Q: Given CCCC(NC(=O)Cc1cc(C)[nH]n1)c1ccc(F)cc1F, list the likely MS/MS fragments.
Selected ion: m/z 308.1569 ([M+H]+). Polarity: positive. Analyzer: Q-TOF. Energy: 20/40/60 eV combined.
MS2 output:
Major (above 30% of base peak): 127.036 [C7H5F2+]
Moderate (5-30%): 95.061 [C5H7N2+] 123.056 [C6H7N2O+] 140.082 [C6H10N3O+]
Minor (below 5%): 101.020 107.030 [C7H4F+] 169.083 [C10H11F2+]
CCS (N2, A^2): 178.5
